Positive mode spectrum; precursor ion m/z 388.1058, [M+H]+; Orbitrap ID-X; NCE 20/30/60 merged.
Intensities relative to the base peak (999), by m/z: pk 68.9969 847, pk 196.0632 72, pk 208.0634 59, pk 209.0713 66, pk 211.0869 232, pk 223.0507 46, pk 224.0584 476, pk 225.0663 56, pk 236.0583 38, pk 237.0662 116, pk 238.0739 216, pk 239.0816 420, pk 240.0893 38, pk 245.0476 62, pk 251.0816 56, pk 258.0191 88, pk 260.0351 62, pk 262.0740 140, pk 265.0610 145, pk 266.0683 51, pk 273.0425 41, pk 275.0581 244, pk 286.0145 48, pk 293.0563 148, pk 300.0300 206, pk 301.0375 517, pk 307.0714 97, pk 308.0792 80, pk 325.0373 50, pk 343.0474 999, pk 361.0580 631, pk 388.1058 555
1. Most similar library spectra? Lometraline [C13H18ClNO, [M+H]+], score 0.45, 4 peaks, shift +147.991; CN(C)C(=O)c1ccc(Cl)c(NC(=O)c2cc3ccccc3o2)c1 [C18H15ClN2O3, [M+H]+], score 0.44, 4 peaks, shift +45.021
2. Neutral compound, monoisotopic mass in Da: 387.0986
3. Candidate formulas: C19H18ClN3O4 (-0.2 ppm), C12H23ClF4NO4P (-1.1 ppm), C14H15F2N5O6 (-1.3 ppm); 71 CHNOPSFCl formulas within 5 ppm
4. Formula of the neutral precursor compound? C19H18ClN3O4
5. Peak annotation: 343.0474 C17H12ClN2O4+, 301.0375 C15H10ClN2O3+, 275.0581 C14H12ClN2O2+, 238.0739 C11H13ClN3O+, 224.0584 C10H11ClN3O+
6. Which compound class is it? Organoheterocyclic compounds > Azoles > Pyrazoles
7. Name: 5-(5-chloro-2,4-dihydroxyphenyl)-N-ethyl-4-(4-methoxyphenyl)-1H-pyrazole-3-carboxamide
8. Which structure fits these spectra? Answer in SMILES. CCNC(=O)c1[nH]nc(-c2cc(Cl)c(O)cc2O)c1-c1ccc(OC)cc1
